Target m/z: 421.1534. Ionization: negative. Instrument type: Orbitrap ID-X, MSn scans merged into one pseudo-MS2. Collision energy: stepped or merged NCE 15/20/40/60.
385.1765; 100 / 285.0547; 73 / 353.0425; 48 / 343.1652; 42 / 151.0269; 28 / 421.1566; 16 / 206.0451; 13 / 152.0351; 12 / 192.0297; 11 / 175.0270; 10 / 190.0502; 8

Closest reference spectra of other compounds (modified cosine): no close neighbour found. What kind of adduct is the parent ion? [M+Cl]-. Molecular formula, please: C21H26N2O5. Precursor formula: C21H26ClN2O5-. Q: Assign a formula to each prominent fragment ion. 385.1765 C21H25N2O5-, 343.1652 C19H23N2O4-, 206.0451 C10H8NO4-, 192.0297 C9H6NO4-, 190.0502 C10H8NO3-, 152.0351 C7H6NO3-. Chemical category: Organoheterocyclic compounds > Benzoxazines > Benzoxazinones. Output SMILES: COc1ccc(CC(C)(C)NCC(O)c2cc(O)cc3c2OCC(=O)N3)cc1. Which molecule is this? Olodaterol.
